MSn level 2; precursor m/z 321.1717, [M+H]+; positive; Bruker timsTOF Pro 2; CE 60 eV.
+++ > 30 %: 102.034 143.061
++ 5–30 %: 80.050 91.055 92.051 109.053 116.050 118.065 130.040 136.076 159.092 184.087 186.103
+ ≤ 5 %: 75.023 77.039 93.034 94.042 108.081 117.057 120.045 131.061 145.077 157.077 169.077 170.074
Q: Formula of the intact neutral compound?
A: C19H20N4O
Q: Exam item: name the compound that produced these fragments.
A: 2-[4-(3-methylquinoxalin-2-yl)piperazin-1-yl]phenol
Q: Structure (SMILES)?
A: Cc1nc2ccccc2nc1N1CCN(c2ccccc2O)CC1
